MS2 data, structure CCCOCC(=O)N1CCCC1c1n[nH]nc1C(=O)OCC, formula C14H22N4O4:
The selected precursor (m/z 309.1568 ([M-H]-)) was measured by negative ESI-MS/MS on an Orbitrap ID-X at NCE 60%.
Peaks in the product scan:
5 to 30%	41.014, 65.998 [C3NO-], 80.050 [C5H6N-], 92.050 [C6H6N-], 134.035 [C6H4N3O-], 137.082, 182.129, 209.104 [C9H13N4O2-]
over 30%	74.024 [C2H4NO2-], 85.004, 109.077, 113.035
